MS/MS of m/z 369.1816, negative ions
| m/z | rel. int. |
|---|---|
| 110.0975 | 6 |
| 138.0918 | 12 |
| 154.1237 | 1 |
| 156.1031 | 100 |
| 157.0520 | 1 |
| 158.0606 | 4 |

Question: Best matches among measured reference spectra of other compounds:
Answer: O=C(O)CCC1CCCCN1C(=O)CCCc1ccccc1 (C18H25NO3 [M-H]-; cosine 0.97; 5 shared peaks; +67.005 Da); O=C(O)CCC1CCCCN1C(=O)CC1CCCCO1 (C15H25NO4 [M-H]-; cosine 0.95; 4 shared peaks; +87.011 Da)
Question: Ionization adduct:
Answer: [M-H]-
Question: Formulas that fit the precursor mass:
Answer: C21H26N2O4 (-1.0 ppm), C19H31O5P (-5.5 ppm), C15H28F2N2O6 (-7.2 ppm); 62 CHNOPSFCl formulas within 10 ppm
Question: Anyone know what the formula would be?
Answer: C21H26N2O4
Question: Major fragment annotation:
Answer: 158.0606 C10H8NO-, 156.1031 C8H14NO2-, 138.0918 C8H12NO-, 110.0975 C7H12N-
Question: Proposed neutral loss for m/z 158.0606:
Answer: C11H17NO3
Question: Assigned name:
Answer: 3-{1-[4-(5-phenyl-1,3-oxazol-2-yl)butanoyl]piperidin-2-yl}propanoic acid
Question: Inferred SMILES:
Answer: O=C(O)CCC1CCCCN1C(=O)CCCc1ncc(-c2ccccc2)o1
Question: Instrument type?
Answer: Bruker timsTOF Pro 2
Question: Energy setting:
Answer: 40 eV
Question: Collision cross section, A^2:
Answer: 202.4
